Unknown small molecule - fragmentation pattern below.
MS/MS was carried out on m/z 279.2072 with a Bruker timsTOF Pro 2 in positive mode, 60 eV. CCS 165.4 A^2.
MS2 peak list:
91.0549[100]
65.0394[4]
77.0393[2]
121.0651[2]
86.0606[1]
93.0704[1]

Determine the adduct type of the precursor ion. [M+H]+. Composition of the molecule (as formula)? C16H26N2O2. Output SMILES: CCN(C)C(=O)NC(Cc1ccccc1OC)C(C)C.
